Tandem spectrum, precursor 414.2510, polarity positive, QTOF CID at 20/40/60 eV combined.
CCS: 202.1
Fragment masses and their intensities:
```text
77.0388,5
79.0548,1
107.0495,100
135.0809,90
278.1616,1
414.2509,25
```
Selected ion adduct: [M+H]+
Loss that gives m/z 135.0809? C13H21N5O2
Diagnostic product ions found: 107.0495 = hydroxybenzyl, 77.0388 = phenyl
Chemical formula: C22H31N5O3
Report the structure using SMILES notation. CCOc1ccc(CN2CCN(C(=O)Cn3nc4n(c3=O)CCCCC4)CC2)cc1
